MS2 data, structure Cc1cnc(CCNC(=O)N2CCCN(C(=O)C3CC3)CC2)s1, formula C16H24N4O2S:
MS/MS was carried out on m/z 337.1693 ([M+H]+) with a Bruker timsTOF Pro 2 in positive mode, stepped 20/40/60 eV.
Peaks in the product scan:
"69.0340","33" = C4H5O+; "73.0111","132"; "101.1082","197" = C5H13N2+; "113.0301","71" = C5H7NS+; "126.0382","564" = C6H8NS+; "126.0924","111" = C7H12NO+; "127.0891","47" = C6H11N2O+; "128.0337","30"; "169.0439","999" = C7H9N2OS+; "169.1344","837" = C9H17N2O+; "171.0408","57"; "337.1695","190" = C16H25N4O2S+
